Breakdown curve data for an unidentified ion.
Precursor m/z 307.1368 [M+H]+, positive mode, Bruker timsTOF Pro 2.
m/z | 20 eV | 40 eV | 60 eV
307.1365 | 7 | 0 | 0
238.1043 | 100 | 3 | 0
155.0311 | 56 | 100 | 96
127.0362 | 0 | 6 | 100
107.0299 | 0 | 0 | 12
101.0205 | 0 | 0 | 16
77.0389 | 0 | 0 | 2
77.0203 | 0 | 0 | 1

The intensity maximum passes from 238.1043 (C13H14F2NO+) at low energy to 127.0362 (C7H5F2+) at high energy.
Assign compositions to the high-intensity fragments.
238.1043 C13H14F2NO+, 155.0311 C8H5F2O+, 127.0362 C7H5F2+
Which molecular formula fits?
C15H16F2N4O
Please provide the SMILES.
Cc1cc(C(=O)N2CCCC(n3ccnn3)C2)c(F)cc1F
